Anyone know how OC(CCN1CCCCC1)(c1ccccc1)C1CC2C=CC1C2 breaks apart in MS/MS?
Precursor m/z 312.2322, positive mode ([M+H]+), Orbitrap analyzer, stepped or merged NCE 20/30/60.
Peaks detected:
- [55.054, 3]
- [70.065, 6]
- [98.096, 100]
- [294.222, 3]
- [312.232, 24]
